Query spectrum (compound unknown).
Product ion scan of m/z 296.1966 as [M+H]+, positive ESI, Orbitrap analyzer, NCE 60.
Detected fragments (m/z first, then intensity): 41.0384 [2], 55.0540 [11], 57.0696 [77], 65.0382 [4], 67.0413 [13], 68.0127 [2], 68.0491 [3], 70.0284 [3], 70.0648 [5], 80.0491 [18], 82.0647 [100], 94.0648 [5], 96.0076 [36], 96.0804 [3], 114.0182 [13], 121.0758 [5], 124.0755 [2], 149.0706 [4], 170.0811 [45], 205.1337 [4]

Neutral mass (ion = [M+H]+): 296.1966 - 1.0073 = 295.1893 Da.
A 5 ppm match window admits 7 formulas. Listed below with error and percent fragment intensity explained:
C13H27F2N3S -0.2 ppm, 77%
C15H25N3O3 -0.9 ppm, 100%
C9H26N7O2P +2.6 ppm, 62%
C8H25N9OS -3.2 ppm, 74%
C8H22FN9O2 +4.3 ppm, 62%
The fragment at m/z 96.0076 argues against C13H27F2N3S, since only C15H25N3O3 gives a fit, namely C4H2NO2+.
The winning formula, C15H25N3O3, shows a -0.9 ppm deviation and RDBE 5.
Identify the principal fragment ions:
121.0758 C7H9N2+, loss of C8H17NO3
96.0076 C4H2NO2+, loss of C11H24N2O
94.0648 C6H8N+, loss of C9H18N2O3
82.0647 C5H8N+, loss of C10H18N2O3
80.0491 C5H6N+, loss of C10H20N2O3
70.0648 C4H8N+, loss of C11H18N2O3; pyrrolinium (proline/pyrrolidine immonium)
67.0413 C4H5N+, loss of C11H21N2O3
57.0696 C4H9+, loss of C11H17N3O3; butyl cation
55.0540 C4H7+, loss of C11H19N3O3
Bond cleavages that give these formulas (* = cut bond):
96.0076 *C(=O)c1coc(*)n1
57.0696 *C(C)(C)C
55.0540 *C(C)(C)C
This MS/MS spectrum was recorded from CCOC1CN(C(=O)c2coc(C(C)(C)C)n2)CC1CN, which has the formula C15H25N3O3.
